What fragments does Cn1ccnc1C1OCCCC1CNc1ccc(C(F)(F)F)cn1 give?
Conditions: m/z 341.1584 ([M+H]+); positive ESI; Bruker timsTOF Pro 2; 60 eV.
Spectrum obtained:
{[81.046,9] [83.061,11] [95.061,29] [96.069,16] [107.061,76] [120.069,23] [121.077,68] [122.084,76] [126.016,11] [133.077,26] [134.084,16] [146.022,82] [148.038,16] [149.108,46] [167.119,62] [175.049,100]}
